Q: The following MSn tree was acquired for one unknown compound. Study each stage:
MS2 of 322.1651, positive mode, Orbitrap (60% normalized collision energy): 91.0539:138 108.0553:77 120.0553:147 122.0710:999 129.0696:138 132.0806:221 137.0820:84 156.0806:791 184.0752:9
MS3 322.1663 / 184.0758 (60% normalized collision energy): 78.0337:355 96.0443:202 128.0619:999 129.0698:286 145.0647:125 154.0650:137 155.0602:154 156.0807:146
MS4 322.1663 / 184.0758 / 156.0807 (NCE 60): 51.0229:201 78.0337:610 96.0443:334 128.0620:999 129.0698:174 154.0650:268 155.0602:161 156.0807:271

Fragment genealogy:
C18H20N5O+, minus C6H10N4 gives C12H10NO+, minus CO gives C11H10N+
{"adduct": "[M+H]+", "formula": "C18H19N5O", "smiles": "O=C(NCCNc1ncccn1)C(c1ccccc1)n1cccc1"}
